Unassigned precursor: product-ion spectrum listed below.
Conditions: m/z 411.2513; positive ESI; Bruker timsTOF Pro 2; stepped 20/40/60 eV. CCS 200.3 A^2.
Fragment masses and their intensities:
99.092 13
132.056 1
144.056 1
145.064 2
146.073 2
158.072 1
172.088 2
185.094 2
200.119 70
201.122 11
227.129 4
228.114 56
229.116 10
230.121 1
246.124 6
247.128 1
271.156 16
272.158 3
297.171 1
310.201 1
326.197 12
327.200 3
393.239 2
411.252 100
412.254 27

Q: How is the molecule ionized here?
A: [M+H]+
Q: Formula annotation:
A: C22H30N6O2
Q: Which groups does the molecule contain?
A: amide, tertiary amine, pyridine, piperazine, imidazole
Q: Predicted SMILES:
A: Cc1cc(C(=O)N2CCN(CC(=O)NC3CC3)CC2)c2nc3n(c2n1)CCCCC3
